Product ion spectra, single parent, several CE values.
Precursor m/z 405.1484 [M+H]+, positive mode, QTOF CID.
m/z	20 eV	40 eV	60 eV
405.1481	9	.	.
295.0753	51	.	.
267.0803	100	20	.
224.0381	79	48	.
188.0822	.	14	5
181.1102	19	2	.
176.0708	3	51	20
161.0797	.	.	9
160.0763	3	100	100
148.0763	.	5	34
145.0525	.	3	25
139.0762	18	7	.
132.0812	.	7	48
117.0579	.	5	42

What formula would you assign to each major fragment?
295.0753 C13H15N2O4S+, 224.0381 C10H10NO3S+, 181.1102 C10H15NO2+, 160.0763 C10H10NO+, 148.0763 C9H10NO+, 145.0525 C9H7NO+, 139.0762 C8H11O2+, 132.0812 C9H10N+
Molecular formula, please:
C20H24N2O5S
What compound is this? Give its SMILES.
CCc1ccc(C2COCCN2S(=O)(=O)c2ccc3c(c2)C(C)(C)C(=O)N3)o1
